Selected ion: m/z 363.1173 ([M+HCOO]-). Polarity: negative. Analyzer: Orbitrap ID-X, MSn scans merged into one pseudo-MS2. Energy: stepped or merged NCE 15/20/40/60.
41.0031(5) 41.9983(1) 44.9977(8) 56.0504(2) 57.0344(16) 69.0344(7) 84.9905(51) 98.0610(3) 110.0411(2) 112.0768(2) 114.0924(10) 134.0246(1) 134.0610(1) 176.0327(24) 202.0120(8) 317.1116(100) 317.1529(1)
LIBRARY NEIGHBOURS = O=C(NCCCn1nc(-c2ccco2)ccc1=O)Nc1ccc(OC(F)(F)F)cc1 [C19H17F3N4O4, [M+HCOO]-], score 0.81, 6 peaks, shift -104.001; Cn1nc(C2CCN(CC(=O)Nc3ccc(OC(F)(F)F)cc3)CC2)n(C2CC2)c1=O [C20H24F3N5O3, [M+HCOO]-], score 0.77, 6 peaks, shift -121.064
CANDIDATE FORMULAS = C14H17F3N2O3 (-0.1 ppm), C9H23FN4O3S2 (-1.5 ppm), C12H22N4O2S2 (+2.1 ppm), C16H21ClF2O2 (-2.3 ppm), C11H18F4N2O4 (-3.7 ppm); 29 CHNOPSFCl formulas within 5 ppm
FORMULA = C14H17F3N2O3
PRECURSOR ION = C15H18F3N2O5-
FRAGMENTS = 317.1116 C14H16F3N2O3-, 176.0327 C7H5F3NO-, 84.9905 CF3O-
SMILES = CC1(O)CCN(C(=O)Nc2ccc(OC(F)(F)F)cc2)CC1
